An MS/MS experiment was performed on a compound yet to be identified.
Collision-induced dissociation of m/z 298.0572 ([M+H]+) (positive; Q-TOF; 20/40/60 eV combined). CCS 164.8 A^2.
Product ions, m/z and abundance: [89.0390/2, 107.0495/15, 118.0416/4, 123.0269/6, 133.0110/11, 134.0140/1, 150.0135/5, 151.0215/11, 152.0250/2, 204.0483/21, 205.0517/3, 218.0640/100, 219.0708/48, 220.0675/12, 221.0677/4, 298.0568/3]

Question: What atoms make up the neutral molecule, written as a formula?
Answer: C13H15NO3S2
Question: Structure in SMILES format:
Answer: CC(C)(c1nc(-c2ccc(O)cc2)cs1)S(C)(=O)=O
